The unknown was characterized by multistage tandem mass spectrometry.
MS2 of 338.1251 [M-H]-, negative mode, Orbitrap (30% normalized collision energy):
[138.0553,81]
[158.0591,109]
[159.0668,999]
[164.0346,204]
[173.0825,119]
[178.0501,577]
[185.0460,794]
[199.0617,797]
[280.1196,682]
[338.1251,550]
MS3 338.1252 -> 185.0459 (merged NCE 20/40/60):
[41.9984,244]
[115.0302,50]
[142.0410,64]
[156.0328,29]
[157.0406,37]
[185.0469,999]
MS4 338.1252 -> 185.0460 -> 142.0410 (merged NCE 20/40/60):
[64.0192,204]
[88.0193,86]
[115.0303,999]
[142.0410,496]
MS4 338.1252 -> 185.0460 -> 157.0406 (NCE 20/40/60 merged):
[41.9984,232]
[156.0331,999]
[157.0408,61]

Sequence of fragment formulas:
C17H16N5O3- -(C8H11NO2)-> C9H5N4O- -(CHNO)-> C8H4N3-
C17H16N5O3- -(C8H11NO2)-> C9H5N4O- -(N2)-> C9H5N2O-
Which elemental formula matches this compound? C17H17N5O3. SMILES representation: COc1cn(CC(=O)Nc2cccc(-c3ncn[nH]3)c2)c(C)cc1=O.
